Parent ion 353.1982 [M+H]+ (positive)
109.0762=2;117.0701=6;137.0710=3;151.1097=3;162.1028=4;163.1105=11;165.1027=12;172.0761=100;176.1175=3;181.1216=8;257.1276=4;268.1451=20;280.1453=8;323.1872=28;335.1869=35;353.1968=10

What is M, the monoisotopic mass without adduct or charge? 352.1899
Which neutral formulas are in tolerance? C14H30Cl2N6 (+0.1 ppm), C10H25FN10OS (-2.4 ppm), C20H24N4O2 (+2.8 ppm), C13H29FN6S2 (+8.5 ppm), C18H23F3N4 (+9.8 ppm); 39 CHNOPSFCl formulas within 10 ppm
Identify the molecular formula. C20H24N4O2
Interpreted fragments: 335.1869 C20H23N4O+, 323.1872 C19H23N4O+, 172.0761 C11H10NO+, 165.1027 C9H13N2O+, 162.1028 C9H12N3+
What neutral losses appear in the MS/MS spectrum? H2O (water) to 335.1869, CH2O (formaldehyde) to 323.1872
Structural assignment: Cc1ccc(-c2cnc(CNC3CCOC3c3cnn(C)c3C)o2)cc1
Instrument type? Bruker timsTOF Pro 2
Energy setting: 20 eV
CCS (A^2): 190.7
